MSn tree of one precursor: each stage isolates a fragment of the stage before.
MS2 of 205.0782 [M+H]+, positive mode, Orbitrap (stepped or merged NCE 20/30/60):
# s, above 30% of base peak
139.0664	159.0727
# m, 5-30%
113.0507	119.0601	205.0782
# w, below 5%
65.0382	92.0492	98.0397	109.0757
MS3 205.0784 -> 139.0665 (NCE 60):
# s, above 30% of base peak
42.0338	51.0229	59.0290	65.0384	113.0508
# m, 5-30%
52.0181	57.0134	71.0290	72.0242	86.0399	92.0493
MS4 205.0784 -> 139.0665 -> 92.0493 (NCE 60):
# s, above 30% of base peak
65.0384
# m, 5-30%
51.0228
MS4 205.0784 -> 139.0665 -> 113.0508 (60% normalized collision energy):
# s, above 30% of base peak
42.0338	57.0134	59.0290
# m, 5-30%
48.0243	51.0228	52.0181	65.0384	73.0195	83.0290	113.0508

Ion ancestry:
C8H11F2N2O2+ -(CH3FO2)-> C7H8FN2+ -(CH2FN)-> C6H6N+
C8H11F2N2O2+ -(CH3FO2)-> C7H8FN2+ -(C2H2)-> C5H6FN2+
Give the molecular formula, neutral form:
C8H10F2N2O2
Compound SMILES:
n1(C(C)C(=O)O)nc(C(F)F)cc1C
